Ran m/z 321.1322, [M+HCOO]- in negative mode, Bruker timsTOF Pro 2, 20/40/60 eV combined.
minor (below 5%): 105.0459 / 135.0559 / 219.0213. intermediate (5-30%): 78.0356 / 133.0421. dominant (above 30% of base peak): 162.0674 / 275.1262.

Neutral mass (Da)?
276.1335
Candidate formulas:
C12H16N6O2 (+1.9 ppm), C12H24N2OS2 (+3.6 ppm), C14H22F2OS (-7.0 ppm), C16H20O4 (-7.8 ppm), C13H25O2PS (+9.8 ppm); 20 CHNOPSFCl formulas within 10 ppm
Elemental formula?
C12H16N6O2
Which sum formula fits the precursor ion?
C13H17N6O4-
Compound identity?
3-{[3-(dimethylamino)-1,2,4-oxadiazol-5-yl]methyl}-1-[(pyridin-4-yl)methyl]urea
Structure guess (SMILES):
c1cnccc1CNC(=O)NCc1nc(N(C)C)no1
